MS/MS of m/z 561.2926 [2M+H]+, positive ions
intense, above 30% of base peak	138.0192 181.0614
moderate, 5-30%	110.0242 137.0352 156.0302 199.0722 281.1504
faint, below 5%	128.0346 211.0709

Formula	C14H20N2O4
Smiles	CC(C)CC1COCCN1C(=O)c1cc(O)cc(O)n1
Instrument	Bruker timsTOF Pro 2
Collision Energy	60 eV
Ccs	233.9
